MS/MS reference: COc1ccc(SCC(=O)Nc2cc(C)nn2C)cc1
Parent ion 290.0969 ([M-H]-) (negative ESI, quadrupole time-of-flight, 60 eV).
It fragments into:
Mass	Height
92.0270	6
95.0488	2
123.9991	100
135.9987	10
137.0068	64
CCS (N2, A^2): 172.8
